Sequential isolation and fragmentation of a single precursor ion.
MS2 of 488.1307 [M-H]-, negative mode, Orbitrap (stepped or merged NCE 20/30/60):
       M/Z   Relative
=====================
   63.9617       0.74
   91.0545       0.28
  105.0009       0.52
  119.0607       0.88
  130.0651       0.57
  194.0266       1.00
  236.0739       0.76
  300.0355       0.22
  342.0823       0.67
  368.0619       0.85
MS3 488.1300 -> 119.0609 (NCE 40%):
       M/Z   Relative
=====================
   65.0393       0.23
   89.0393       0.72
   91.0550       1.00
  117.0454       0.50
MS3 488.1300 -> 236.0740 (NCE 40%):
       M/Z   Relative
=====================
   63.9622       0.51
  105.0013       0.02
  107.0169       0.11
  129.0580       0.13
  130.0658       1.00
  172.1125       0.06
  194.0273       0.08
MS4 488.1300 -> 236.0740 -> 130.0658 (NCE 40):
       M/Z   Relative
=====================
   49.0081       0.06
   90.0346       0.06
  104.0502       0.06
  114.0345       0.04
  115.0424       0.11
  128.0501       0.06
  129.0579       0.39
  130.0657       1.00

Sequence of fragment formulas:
C23H26N3O5S2- -(C16H19NO5S2)-> C7H7N2-
C23H26N3O5S2- -(C11H12N2O3S)-> C12H14NO2S-
Formula	C23H27N3O5S2
Smiles	CCCS(=O)(=O)c1c(S(=O)(=O)CCC)c2c(C)cccn2c1C(=O)NN=Cc1ccccc1
